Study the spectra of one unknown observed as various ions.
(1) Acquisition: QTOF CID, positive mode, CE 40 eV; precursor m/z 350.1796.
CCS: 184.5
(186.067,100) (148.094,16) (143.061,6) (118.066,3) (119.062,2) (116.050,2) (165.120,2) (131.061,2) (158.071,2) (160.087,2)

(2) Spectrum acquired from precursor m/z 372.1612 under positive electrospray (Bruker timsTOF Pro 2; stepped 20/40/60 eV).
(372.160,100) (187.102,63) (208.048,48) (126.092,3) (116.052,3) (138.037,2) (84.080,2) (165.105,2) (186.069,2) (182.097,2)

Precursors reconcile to 349.1723 from 350.1796 as [M+H]+; 349.1720 from 372.1612 as [M+Na]+.
formula	C17H21F2N5O
fragments	from the [M+Na]+ precursor, 208.048 C10H7N3NaO+, 187.102 C7H14F2N2Na+, 126.092 C7H12NO+
smiles	O=C(Nc1ccn(-c2ccccc2)n1)NC1CCN(CC(F)F)CC1
